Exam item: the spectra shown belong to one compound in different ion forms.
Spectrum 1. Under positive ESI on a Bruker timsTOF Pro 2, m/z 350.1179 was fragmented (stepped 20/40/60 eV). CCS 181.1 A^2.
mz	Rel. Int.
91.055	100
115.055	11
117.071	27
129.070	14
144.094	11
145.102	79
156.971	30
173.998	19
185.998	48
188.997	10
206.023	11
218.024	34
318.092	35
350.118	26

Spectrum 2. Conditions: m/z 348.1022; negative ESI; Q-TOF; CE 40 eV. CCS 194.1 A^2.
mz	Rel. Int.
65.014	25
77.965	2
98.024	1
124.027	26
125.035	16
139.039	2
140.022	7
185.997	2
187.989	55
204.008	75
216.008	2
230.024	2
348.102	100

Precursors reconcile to 349.1106 from 350.1179 as [M+H]+; 349.1095 from 348.1022 as [M-H]-.
{"formula": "C16H19N3O4S", "fragments": "from the [M+H]+ precursor, 318.092 C15H16N3O3S+, 185.998 C5H4N3O3S+, 156.971 C4HN2O3S+, 145.102 C11H13+, 91.055 C7H7+", "smiles": "COC(=O)c1cc(S(=O)(=O)N2CCCC(c3ccccc3)C2)[nH]n1", "name": "methyl 5-[(3-phenylpiperidin-1-yl)sulfonyl]-1H-pyrazole-3-carboxylate"}
